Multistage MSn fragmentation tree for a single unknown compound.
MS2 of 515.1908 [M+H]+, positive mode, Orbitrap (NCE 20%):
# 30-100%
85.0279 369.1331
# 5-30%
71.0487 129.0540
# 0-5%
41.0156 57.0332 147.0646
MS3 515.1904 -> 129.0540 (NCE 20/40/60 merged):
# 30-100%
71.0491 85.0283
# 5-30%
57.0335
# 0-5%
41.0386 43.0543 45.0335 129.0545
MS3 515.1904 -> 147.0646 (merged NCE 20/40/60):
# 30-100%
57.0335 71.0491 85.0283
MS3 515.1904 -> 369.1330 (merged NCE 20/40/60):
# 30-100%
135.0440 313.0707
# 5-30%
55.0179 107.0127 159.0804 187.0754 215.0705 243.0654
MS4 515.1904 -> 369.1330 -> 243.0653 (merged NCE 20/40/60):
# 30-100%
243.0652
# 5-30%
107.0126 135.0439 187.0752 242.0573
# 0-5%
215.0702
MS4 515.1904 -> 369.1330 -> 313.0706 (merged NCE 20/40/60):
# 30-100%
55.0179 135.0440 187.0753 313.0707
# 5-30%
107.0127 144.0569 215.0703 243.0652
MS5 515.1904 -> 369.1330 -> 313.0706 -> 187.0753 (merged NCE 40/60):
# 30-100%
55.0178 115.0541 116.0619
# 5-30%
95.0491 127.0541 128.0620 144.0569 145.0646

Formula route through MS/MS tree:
C27H31O10+ -(C21H22O7)-> C6H9O3+
C27H31O10+ -(C21H20O6)-> C6H11O4+
C27H31O10+ -(C6H10O4)-> C21H21O6+ -(C7H10O2)-> C14H11O4+
C27H31O10+ -(C6H10O4)-> C21H21O6+ -(C4H8)-> C17H13O6+
{"formula": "C27H30O10", "np_class": "Shikimates and Phenylpropanoids; Flavonoids", "name": "Baohuoside I", "smiles": "COc1ccc(-c2oc3c(CC=C(C)C)c(O)cc(O)c3c(=O)c2OC2OC(C)C(O)C(O)C2O)cc1", "main_genus": "Epimedium"}
